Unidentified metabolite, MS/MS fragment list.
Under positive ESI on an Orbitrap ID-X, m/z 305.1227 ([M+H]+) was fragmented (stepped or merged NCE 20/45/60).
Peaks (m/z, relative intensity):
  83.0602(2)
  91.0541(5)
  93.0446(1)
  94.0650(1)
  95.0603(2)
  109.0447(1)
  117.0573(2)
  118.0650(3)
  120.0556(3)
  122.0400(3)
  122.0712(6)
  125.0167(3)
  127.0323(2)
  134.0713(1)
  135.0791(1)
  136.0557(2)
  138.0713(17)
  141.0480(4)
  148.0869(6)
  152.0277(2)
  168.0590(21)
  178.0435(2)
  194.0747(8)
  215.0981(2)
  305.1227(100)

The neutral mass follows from [M+H]+ as 305.1227 - 1.0073 = 304.1154 Da.
Note: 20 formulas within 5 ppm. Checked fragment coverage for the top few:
C14H19ClF2N2O +0.1 ppm, 50%
C15H17FN4S -1.2 ppm, 100%
C12H15F3N4O2 +2.3 ppm, 57%
C10H20N6OS2 +4.7 ppm, 73%
C12H18F2N4OS -5.0 ppm, 98%
Fragment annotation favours C15H17FN4S, with a -1.2 ppm error and RDBE of 9.
What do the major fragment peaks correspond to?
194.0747 C9H12N3S+, loss of C6H6FN
168.0590 C7H10N3S+, loss of C8H8FN
148.0869 C8H10N3+, loss of C7H8FNS
138.0713 C8H9FN+, loss of C7H9N3S
122.0712 C6H8N3+, loss of C9H10FNS
The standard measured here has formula C15H17FN4S and structure CSc1nccc(N2CCN(c3ccccc3F)CC2)n1.
